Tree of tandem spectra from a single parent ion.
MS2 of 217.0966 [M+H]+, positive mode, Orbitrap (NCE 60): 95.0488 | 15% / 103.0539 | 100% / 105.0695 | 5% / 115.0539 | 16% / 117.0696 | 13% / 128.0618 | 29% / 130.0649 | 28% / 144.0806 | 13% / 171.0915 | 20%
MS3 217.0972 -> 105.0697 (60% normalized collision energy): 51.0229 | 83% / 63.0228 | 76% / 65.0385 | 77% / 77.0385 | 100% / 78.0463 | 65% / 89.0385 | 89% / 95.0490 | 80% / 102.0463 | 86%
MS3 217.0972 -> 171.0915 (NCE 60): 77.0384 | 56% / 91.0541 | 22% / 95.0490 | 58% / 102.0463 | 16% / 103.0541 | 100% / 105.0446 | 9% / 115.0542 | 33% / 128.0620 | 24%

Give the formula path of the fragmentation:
C12H13N2O2+ -(CH2O2)-> C11H11N2+
Deduce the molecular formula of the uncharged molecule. C12H12N2O2. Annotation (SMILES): Cc1nn(CC(=O)O)cc1-c1ccccc1. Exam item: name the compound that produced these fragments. 2-(3-methyl-4-phenyl-1H-pyrazol-1-yl)acetic acid.
